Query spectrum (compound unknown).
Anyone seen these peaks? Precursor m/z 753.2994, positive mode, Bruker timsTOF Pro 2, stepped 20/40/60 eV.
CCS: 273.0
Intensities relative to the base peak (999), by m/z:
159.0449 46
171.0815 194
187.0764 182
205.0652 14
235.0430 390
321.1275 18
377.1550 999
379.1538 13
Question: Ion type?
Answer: [2M+H]+
Question: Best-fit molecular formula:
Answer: C19H24N2O4S
Question: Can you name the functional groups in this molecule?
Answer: amide; sulfonamide; benzene ring; pyrrolidine
Question: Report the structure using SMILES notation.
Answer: c12ccccc1c(OCC)ccc2S(=O)(=O)NC1CCN(C(=O)CC)C1
